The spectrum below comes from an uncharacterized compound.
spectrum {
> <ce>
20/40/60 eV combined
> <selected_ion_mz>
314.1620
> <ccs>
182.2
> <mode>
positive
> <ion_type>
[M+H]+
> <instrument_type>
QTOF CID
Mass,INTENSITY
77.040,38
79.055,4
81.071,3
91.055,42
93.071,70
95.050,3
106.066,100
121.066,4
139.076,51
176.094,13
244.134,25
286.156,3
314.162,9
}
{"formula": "C16H19N5O2", "smiles": "O=C(Nc1ccc(Cc2nnn[nH]2)cc1)C1CC12CCOCC2"}
